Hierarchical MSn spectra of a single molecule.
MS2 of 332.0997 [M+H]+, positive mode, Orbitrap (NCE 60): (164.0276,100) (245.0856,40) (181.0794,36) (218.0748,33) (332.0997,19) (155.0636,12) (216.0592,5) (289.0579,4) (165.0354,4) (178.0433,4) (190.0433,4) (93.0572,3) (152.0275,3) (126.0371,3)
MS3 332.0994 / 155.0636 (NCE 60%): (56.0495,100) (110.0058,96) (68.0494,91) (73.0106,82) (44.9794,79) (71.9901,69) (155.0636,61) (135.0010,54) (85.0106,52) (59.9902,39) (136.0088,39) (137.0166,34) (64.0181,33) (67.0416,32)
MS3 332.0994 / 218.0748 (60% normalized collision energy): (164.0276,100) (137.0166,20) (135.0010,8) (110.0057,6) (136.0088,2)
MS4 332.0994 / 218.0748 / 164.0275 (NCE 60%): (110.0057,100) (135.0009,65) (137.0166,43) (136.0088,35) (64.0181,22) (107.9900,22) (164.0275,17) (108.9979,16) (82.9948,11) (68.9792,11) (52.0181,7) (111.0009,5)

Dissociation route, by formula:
C15H18N5S2+, minus C8H7N3S gives C7H11N2S+
C15H18N5S2+, minus C4H6N2S gives C11H12N3S+, minus C4H6 gives C7H6N3S+
Q: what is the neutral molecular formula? C15H17N5S2
Can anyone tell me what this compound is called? 4-(5-ethyl-1,3,4-thiadiazol-2-yl)-1-{thieno[3,2-d]pyrimidin-4-yl}piperidine
Proposed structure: CCc1nnc(C2CCN(c3ncnc4ccsc34)CC2)s1
